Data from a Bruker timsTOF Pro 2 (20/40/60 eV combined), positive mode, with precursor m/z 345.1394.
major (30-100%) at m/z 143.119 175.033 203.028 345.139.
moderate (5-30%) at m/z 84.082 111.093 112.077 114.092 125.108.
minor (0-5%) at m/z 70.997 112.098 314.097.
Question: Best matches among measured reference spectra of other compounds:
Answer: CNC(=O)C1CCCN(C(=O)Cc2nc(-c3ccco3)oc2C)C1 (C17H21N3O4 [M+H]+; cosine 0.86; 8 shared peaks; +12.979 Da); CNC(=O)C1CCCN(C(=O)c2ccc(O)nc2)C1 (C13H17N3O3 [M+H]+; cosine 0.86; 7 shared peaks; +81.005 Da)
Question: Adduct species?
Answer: [M+H]+
Question: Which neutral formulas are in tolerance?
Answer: C12H23F3N4S2 (+1.5 ppm), C17H20N4O2S (+4.1 ppm), C14H24ClF3N2S (+5.9 ppm), C13H24Cl2F2N4 (-7.2 ppm); 70 CHNOPSFCl formulas within 10 ppm
Question: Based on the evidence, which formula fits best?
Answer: C17H20N4O2S
Question: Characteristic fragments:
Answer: 84.082 = tetrahydropyridinium (piperidine type)
Question: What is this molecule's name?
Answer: N-methyl-1-{2-[2-(pyridin-3-yl)-1,3-thiazol-4-yl]acetyl}piperidine-3-carboxamide
Question: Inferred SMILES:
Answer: CNC(=O)C1CCCN(C(=O)Cc2csc(-c3cccnc3)n2)C1
